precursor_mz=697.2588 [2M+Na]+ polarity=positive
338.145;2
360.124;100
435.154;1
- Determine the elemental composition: C18H16FN5O
- Which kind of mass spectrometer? Bruker timsTOF Pro 2
- Collision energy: 20 eV
- CCS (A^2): 251.7
